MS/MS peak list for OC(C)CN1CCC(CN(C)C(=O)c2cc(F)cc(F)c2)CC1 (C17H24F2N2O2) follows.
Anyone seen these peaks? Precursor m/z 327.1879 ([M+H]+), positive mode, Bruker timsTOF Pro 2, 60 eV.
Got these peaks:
156.139[10] = C9H18NO+ / 141.015[100] = C7H3F2O+ / 138.128[3] = C9H16N+
113.020[66] = C6H3F2+ / 110.096[5] = C7H12N+ / 109.089[5] = C7H11N+
108.081[4] = C7H10N+ / 98.097[30] = C6H12N+ / 96.081[4] = C6H10N+
94.065[4] = C6H8N+ / 82.066[3] = C5H8N+ / 81.070[3] = C6H9+
79.054[5] = C6H7+ / 77.039[2] = C6H5+ / 70.065[4] = C4H8N+
